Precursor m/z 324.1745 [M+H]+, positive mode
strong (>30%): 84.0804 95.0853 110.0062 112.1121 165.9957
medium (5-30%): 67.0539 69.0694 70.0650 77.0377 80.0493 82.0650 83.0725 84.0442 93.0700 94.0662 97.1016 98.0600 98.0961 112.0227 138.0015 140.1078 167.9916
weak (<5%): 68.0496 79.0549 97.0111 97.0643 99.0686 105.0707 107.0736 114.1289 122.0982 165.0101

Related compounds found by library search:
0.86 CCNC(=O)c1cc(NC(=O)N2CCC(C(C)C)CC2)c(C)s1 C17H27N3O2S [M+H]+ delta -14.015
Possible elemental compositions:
C16H25N3O2S (+1.5 ppm), C14H30NO3PS (-3.6 ppm), C18H26ClNO2 (+6.2 ppm), C13H27Cl2N5 (+8.9 ppm); 28 CHNOPSFCl formulas within 10 ppm
Formula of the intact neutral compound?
C16H25N3O2S
The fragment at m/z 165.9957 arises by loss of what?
C9H22N2
Top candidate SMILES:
CCNC(=O)c1cc(NC(=O)N2CCCCCCC2)c(C)s1
Give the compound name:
N-[5-(ethylcarbamoyl)-2-methylthiophen-3-yl]azocane-1-carboxamide
Instrument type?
Bruker timsTOF Pro 2
Collision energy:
60 eV
Collision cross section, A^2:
185.5
